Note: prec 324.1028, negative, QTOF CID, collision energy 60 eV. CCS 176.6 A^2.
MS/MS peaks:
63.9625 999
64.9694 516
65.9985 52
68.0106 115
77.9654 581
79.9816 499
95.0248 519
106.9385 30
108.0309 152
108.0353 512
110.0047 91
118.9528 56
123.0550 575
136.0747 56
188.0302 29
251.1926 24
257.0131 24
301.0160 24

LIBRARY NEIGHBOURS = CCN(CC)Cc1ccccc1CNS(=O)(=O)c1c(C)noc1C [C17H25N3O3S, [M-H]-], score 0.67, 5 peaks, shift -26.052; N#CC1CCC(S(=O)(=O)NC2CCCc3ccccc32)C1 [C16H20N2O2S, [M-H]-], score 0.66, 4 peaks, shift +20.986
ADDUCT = [M-H]-
CANDIDATE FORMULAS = C14H19N3O4S (+1.4 ppm), C13H22Cl2FN3O (-7.1 ppm), C11H21Cl2N5O2 (+8.8 ppm); 55 CHNOPSFCl formulas within 10 ppm
FORMULA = C14H19N3O4S
FRAGMENTS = 123.0550 C6H7N2O-; 108.0353 C2H8N2OS-; 95.0248 C4H3N2O-; 79.9816 H2NO2S-; 77.9654 NO2S-; 65.9985 C3NO-; 64.9694 HO2S-; 63.9625 O2S-
GROUPS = sulfonamide, pyrrolidine, furan
SMILES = CCc1cc(CNS(=O)(=O)N2CCCC2c2ccco2)on1
